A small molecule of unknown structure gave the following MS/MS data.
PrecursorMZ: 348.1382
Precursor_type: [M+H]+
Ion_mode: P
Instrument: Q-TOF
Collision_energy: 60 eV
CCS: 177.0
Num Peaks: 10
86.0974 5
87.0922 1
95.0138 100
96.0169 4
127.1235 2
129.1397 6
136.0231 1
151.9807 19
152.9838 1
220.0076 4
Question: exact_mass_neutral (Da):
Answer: 347.1304
Question: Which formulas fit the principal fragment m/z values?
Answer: 220.0076 C10H6NO3S+, 151.9807 C6H2NO2S+, 129.1397 C7H17N2+, 95.0138 C5H3O2+, 86.0974 C5H12N+
Question: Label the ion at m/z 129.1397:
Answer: C7H17N2+
Question: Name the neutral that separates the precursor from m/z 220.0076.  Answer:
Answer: C7H16N2
Question: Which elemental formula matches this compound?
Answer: C17H21N3O3S
Question: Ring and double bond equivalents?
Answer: 9
Question: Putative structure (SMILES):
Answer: CCCN1CCN(C(=O)c2ccsc2NC(=O)c2ccco2)CC1
